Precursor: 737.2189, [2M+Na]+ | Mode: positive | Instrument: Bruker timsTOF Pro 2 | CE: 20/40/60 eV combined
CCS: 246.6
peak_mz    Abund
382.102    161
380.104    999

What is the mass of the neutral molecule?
357.1143
Best-fit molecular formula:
C17H21ClFNO4
